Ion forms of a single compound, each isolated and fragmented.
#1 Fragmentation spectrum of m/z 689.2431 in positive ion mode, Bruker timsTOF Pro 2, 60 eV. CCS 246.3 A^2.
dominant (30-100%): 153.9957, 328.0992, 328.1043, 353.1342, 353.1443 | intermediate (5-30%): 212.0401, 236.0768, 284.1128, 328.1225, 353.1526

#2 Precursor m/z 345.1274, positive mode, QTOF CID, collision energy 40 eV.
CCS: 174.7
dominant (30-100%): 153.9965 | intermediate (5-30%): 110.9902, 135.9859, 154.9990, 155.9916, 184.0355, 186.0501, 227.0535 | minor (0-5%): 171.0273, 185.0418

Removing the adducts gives 344.1179 from 689.2431 as [2M+H]+; 344.1201 from 345.1274 as [M+H]+.
{"formula": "C18H20N2O3S", "fragments": "from the [2M+H]+ precursor, 153.9957 C6H4NO2S+", "smiles": "C1(C)COC(c2ccccc2C)CN1C(=O)c1cc(C(N)=O)cs1"}
